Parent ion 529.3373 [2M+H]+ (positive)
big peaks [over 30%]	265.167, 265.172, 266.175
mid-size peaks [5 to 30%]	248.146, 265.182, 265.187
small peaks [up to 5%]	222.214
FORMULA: C15H21FN2O
RDBE: 6
INSTRUMENT: Bruker timsTOF Pro 2
COLLISION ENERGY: 20 eV
CCS: 221.8
